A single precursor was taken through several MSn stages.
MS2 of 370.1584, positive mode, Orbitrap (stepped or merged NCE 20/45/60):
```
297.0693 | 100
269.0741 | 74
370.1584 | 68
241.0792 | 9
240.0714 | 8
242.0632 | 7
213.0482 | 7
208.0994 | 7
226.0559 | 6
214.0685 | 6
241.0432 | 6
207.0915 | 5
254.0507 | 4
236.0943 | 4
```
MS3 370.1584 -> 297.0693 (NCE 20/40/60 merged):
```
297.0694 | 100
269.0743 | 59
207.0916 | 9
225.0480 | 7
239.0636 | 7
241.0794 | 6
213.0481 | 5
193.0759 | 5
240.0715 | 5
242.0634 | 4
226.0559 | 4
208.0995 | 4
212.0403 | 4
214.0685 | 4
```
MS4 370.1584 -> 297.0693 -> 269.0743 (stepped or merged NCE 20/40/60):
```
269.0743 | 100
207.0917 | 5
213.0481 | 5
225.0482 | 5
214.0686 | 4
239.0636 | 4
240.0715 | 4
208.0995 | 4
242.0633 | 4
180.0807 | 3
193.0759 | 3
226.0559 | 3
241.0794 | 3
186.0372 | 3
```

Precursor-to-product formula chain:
C20H24N3O2S+ -(C4H11N)-> C16H13N2O2S+ -(CO)-> C15H13N2OS+
Q: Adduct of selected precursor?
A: [M+H]+
Q: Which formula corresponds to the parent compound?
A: C20H23N3O2S
Q: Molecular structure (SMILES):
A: CCN(CC)C(=O)c1sc2nc(-c3ccco3)c3c(c2c1N)CCCC3
